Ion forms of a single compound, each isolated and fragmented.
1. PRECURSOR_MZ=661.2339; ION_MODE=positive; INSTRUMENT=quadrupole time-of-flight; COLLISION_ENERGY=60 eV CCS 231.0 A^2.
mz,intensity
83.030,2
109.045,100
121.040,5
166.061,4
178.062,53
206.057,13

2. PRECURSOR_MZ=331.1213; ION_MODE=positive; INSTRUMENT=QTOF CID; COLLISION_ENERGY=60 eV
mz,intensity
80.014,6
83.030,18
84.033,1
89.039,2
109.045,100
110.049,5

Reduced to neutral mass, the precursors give 330.1133 from 661.2339 as [2M+H]+, 330.1140 from 331.1213 as [M+H]+.
Formula	C16H15FN4O3
Fragments	from the [2M+H]+ precursor, 206.057 C9H8N3O3+, 166.061 C7H8N3O2+, 109.045 C7H6F+
Smiles	Cc1c(C#N)c(=O)n(CC(=O)NCc2ccc(F)cc2)c(=O)n1C
